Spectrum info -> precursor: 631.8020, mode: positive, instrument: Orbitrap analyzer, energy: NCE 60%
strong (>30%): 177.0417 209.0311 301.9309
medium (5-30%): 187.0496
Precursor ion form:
[M+NH4]+
Mass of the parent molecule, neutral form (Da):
613.7697
Provide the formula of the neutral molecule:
C11H9I3N2O4
Report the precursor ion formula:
C11H13I3N3O4+
Any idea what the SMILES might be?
CNC(=O)c1c(I)c(NC(C)=O)c(I)c(C(=O)O)c1I
Assigned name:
iotalamic acid
